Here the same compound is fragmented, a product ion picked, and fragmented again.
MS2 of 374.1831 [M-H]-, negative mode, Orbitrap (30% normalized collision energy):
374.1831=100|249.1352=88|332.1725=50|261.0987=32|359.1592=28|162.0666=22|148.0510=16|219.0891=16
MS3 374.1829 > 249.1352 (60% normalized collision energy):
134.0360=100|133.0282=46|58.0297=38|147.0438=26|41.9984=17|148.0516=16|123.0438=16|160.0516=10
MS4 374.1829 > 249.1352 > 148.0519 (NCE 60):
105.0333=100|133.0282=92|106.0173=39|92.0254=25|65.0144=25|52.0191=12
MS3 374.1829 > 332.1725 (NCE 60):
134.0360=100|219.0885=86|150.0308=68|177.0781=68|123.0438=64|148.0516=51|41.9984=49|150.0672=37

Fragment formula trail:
C18H24N5O4- -(C6H7NO2)-> C12H17N4O2- -(C5H11NO)-> C7H6N3O-
C18H24N5O4- -(C2H2O)-> C16H22N5O3-
- What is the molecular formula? C18H25N5O4
- Give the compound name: N-[2-(4-acetylpiperazin-1-yl)-6-methoxypyridin-3-yl]-2-oxopiperidine-4-carboxamide
- Connectivity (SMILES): COc1ccc(NC(=O)C2CCNC(=O)C2)c(N2CCN(C(C)=O)CC2)n1
